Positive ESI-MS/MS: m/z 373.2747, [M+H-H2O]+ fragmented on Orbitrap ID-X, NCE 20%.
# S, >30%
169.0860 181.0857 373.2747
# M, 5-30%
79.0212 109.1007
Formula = C24H38O4
Fragments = 181.0857 C10H13O3+, 169.0860 C9H13O3+, 109.1007 C8H13+
Class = Lipids and lipid-like molecules > Prenol lipids
Np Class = Terpenoids / Meroterpenoids
Name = antroquinonol
Smiles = COC1=C(OC)C(O)C(CC=C(C)CCC=C(C)CCC=C(C)C)C(C)C1=O
Main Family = Polyporaceae
